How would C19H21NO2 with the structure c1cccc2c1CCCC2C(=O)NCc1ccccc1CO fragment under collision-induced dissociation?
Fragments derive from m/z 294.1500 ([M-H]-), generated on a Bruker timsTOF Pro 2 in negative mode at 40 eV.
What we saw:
276.138 : 38 = C19H18NO-
144.044 : 194 = C9H6NO-
134.061 : 999 = C8H8NO-
119.048 : 21 = C8H7O-
117.034 : 50 = C8H5O-
116.050 : 48 = C8H6N-
106.045 : 36
104.051 : 398 = C7H6N-
91.055 : 144 = C7H7-
77.041 : 120 = C6H5-
Ion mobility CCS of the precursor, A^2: 173.7
